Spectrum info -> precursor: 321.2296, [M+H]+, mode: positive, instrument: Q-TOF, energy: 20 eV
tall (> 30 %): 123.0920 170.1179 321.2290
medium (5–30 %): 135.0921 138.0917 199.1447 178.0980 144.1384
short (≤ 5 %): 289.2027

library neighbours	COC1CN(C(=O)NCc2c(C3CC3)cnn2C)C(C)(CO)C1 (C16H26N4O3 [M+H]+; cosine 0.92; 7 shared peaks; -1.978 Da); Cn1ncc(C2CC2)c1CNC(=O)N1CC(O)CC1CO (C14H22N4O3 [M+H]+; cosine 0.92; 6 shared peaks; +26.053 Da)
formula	C17H28N4O2
precursor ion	C17H29N4O2+
smiles	COCC1CCCCN(C(=O)NCc2c(C3CC3)cnn2C)C1
